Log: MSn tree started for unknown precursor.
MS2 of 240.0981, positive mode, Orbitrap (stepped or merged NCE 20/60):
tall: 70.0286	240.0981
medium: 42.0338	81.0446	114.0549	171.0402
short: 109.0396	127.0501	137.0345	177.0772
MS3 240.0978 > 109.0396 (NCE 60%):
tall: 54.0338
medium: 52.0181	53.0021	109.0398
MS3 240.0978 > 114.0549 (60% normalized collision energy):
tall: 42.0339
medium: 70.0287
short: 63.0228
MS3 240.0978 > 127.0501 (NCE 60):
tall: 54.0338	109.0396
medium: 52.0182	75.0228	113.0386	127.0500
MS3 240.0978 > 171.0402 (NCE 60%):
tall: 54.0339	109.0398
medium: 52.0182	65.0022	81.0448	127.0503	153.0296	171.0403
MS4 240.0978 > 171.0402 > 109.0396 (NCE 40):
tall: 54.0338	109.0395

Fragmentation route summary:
C10H14N3O4+ -(C5H9NO3)-> C5H5N2O+
C10H14N3O4+ -(C5H6N2O2)-> C5H8NO2+
C10H14N3O4+ -(C5H7NO2)-> C5H7N2O2+
{"adduct": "[M+H]+", "formula": "C10H13N3O4", "smiles": "Cn1nc(C(=O)N2CCOCC2)cc1C(=O)O"}
